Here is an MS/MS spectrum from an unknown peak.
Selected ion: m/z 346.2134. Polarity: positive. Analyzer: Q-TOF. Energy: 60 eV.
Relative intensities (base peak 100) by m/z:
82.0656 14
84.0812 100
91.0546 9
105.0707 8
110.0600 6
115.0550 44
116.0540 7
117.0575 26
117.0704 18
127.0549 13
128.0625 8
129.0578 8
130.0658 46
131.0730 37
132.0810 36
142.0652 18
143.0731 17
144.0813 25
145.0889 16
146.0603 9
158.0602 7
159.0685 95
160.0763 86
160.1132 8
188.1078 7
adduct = [M+H]+
formula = C19H27N3O3
smiles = CCOc1cccc2[nH]cc(CCNC(=O)N3CCCC(OC)C3)c12
name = N-[2-(4-ethoxy-1H-indol-3-yl)ethyl]-3-methoxypiperidine-1-carboxamide
